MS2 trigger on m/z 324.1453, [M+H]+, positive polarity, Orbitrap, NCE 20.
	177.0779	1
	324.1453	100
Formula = C17H17N5O2
Smiles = O=C(Cn1cnc2nc3n(c2c1=O)CCC3)NCc1ccccc1
Name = N-benzyl-2-(4-oxo-4,6,7,8-tetrahydro-3H-pyrrolo[2,1-f]purin-3-yl)acetamide
